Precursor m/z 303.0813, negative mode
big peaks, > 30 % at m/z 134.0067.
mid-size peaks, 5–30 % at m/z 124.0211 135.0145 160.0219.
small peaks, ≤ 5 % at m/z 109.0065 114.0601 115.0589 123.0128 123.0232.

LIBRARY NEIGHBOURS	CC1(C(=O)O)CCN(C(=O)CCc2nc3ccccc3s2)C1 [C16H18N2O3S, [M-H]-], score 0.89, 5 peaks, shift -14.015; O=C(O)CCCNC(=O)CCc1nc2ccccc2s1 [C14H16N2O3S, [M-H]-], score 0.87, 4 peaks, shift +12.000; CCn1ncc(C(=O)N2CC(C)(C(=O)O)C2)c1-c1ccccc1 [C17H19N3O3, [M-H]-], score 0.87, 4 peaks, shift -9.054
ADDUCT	[M-H]-
FORMULA	C15H16N2O3S
FRAGMENTS	160.0219 C9H6NS-; 135.0145 C7H5NS-; 134.0067 C7H4NS-
SMILES	O=C(O)C1CCN(C(=O)CCc2nc3ccccc3s2)C1
INSTRUMENT	Bruker timsTOF Pro 2
COLLISION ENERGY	60 eV
CCS	188.7
